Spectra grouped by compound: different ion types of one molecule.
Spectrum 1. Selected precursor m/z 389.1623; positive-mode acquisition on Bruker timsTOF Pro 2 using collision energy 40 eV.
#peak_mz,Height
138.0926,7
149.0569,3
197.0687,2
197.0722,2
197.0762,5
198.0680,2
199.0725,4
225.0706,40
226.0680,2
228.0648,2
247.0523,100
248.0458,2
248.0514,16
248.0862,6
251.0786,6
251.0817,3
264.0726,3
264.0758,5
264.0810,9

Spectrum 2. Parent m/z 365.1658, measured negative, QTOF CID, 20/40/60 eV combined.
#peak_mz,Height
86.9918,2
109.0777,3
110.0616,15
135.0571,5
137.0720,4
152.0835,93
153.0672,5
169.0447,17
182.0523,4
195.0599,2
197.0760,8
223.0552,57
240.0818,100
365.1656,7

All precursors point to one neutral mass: 366.1731 from 389.1623 as [M+Na]+, 366.1731 from 365.1658 as [M-H]-.
Which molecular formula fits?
C17H26N4O3S
Annotated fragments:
from the [M+Na]+ precursor, 247.0523 C10H12N2NaO2S+, 197.0762 C9H13N2OS+
Tentative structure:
CCCc1cc(O)nc(SC(C)C(=O)NC(=O)NC2CCCCC2)n1
